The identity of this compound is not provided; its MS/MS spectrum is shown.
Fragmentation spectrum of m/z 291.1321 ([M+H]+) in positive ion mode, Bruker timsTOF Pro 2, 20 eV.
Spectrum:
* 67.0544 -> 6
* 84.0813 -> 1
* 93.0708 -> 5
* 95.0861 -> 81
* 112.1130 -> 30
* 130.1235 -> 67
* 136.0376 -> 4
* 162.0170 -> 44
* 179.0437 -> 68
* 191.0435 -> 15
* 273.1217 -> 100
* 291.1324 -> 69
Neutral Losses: H2O (water) to 273.1217
Formula: C13H17F3N2O2
Groups: amide, alcohol, trifluoromethyl
Smiles: O=C(NCC1(CCO)CCC1)c1ccc(C(F)(F)F)[nH]1
